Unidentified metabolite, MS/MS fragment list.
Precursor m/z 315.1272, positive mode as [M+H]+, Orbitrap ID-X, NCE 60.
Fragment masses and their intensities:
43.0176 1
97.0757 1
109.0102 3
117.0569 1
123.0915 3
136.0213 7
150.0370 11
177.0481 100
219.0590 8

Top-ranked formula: C16H18N4OS. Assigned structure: c1(C)cc(C)nn1CCN(C(C)=O)c1nc2ccccc2s1.
